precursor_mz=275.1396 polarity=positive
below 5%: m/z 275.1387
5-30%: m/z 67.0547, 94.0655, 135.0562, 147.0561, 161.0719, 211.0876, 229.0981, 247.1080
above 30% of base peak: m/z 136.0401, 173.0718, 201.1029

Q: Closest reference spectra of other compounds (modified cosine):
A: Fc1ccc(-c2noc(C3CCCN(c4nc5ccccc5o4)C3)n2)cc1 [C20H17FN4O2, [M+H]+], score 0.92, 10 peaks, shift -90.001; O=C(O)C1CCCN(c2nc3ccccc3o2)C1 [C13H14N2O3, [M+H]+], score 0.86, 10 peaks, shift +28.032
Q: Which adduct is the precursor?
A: [M+H]+
Q: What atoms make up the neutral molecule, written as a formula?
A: C15H18N2O3
Q: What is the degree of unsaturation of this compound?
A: 8
Q: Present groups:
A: ester, benzene ring, piperidine
Q: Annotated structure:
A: CCOC(=O)C1CCCN(c2nc3ccccc3o2)C1
Q: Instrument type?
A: Bruker timsTOF Pro 2
Q: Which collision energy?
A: 40 eV
Q: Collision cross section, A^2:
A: 159.9
